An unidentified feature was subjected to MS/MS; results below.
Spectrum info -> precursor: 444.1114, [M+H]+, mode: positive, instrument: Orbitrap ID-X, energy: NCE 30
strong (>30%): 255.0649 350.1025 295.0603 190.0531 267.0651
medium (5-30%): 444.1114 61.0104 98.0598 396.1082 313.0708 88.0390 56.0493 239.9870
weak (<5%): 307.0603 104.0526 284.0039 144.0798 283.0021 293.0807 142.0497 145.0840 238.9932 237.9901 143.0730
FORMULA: C22H21NO7S
SMILES: CSCCC(NC(=O)COc1cc(O)c2c(=O)cc(-c3ccccc3)oc2c1)C(=O)O
